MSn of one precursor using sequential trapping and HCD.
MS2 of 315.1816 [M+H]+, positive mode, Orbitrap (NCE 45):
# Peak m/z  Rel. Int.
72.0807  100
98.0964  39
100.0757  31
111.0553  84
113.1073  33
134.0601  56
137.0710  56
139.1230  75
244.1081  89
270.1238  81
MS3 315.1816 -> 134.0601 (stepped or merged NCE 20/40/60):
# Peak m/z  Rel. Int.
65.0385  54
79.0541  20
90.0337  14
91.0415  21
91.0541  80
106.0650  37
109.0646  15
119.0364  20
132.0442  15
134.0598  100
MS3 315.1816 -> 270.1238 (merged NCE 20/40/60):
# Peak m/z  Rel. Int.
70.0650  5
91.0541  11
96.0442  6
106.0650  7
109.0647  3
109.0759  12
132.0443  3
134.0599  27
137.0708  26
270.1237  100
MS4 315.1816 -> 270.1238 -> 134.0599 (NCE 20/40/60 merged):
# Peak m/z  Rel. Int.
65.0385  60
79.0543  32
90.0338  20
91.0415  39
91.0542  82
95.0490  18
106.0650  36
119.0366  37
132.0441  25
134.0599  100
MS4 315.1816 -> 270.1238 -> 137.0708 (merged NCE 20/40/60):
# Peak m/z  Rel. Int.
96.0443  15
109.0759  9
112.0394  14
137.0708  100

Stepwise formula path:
C17H23N4O2+ -(C2H7N)-> C15H16N3O2+
{"formula": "C17H22N4O2", "smiles": "c1c(N2CCN(CC)CC2)[nH]c(=O)n(-c2cccc(C)c2)c1=O"}
